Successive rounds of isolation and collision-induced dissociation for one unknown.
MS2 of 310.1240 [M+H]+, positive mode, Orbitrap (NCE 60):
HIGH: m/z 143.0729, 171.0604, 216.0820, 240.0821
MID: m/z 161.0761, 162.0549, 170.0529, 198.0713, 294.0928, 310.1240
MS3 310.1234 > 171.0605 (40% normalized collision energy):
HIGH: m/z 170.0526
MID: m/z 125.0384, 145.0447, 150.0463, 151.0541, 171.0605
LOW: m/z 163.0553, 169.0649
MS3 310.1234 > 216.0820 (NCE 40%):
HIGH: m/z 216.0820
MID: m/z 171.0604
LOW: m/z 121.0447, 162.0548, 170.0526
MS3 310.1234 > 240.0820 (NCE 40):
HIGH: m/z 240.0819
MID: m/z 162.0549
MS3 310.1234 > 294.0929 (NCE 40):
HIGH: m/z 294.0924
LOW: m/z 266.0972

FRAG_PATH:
C19H17FNO2+ -(C6H6O)-> C13H11FNO+
C19H17FNO2+ -(CH4)-> C18H13FNO2+
Formula	C19H16FNO2
Smiles	CCc1c(O)cc(-c2ccc(F)cc2)n(-c2ccccc2)c1=O
